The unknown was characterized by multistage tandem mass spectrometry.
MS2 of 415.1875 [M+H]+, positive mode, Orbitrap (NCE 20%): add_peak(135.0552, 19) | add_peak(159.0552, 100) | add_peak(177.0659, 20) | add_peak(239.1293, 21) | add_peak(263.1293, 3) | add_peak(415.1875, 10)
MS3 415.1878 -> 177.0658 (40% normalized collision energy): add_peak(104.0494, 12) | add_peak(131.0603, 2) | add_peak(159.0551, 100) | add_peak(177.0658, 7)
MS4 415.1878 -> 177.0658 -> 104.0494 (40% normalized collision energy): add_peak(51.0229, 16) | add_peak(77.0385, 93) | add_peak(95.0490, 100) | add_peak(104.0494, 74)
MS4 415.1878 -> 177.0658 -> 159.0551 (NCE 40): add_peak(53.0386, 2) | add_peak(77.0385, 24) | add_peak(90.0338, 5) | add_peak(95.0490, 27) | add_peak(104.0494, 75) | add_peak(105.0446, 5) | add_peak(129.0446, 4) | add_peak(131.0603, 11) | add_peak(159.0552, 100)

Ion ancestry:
C23H23N6O2+ -(C14H14N4)-> C9H9N2O2+ -(C2H3NO2)-> C7H6N+
C23H23N6O2+ -(C14H14N4)-> C9H9N2O2+ -(H2O)-> C9H7N2O+
Q: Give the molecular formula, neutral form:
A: C23H22N6O2
Q: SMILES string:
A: Cc1cc(NC(=O)c2nn(C)c3ccccc23)ccc1NC(=O)c1cnn2c1CCC2
